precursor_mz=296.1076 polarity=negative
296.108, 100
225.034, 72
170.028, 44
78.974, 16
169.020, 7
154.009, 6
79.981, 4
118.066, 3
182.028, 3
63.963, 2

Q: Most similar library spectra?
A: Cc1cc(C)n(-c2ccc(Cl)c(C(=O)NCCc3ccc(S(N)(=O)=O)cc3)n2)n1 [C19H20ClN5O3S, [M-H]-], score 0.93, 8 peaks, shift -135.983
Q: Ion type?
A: [M-H]-
Q: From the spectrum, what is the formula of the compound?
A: C13H19N3O3S
Q: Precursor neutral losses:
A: C4H9N (pyrrolidine) to 225.034
Q: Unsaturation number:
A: 6
Q: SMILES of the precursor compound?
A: NS(=O)(=O)c1ccc(CCNC(=O)N2CCCC2)cc1
Q: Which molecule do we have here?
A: N-[2-(4-sulfamoylphenyl)ethyl]pyrrolidine-1-carboxamide
Q: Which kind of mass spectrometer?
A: Bruker timsTOF Pro 2
Q: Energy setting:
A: 20/40/60 eV combined
Q: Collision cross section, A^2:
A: 168.2
